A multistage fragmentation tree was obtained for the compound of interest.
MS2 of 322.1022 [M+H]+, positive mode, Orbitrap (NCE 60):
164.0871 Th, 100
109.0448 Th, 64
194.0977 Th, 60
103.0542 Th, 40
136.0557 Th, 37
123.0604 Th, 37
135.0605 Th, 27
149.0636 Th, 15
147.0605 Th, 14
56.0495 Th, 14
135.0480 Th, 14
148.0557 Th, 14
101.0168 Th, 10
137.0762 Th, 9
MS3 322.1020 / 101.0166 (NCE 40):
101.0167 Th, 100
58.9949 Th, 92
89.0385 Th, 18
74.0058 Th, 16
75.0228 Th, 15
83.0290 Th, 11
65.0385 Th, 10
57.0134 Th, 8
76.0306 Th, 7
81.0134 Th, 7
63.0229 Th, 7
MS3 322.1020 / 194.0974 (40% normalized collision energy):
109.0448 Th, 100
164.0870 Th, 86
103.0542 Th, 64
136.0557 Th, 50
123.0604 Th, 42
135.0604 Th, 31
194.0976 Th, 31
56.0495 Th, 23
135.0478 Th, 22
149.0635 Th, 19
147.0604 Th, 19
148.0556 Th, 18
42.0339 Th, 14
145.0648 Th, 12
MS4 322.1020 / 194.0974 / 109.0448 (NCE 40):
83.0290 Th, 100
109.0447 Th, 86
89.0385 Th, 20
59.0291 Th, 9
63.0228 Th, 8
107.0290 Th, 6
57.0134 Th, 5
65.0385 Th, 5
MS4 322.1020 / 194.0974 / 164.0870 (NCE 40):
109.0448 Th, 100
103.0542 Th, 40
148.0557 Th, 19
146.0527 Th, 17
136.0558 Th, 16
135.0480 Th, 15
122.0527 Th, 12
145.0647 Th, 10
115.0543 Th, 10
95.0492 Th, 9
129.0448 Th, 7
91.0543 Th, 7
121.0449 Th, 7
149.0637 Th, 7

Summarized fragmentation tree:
C15H17FN3O2S+, minus C12H12FNO2 gives C3H5N2S+
C15H17FN3O2S+, minus C4H4N2OS gives C11H13FNO+, minus C4H7NO gives C7H6F+
C15H17FN3O2S+, minus C4H4N2OS gives C11H13FNO+, minus CH2O gives C10H11FN+
Formula: C15H16FN3O2S
Smiles: O=C(CN1CCOC(c2cccc(F)c2)C1)Nc1nccs1
